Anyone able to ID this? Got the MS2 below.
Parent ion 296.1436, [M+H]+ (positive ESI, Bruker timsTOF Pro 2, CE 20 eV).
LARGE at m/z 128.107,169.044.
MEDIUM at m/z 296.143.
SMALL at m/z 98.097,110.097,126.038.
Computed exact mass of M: 295.1354. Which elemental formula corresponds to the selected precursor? C14H22N3O2S+. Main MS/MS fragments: 169.044 C7H9N2OS+; 128.107 C7H14NO+; 126.038 C6H8NS+. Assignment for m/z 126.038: C6H8NS+. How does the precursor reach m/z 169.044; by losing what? C7H13NO. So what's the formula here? C14H21N3O2S. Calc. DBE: 6. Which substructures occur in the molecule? urea; piperidine; thiazole. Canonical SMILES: Cc1csc(CCNC(=O)N2CCC3(CCO3)CC2)n1.
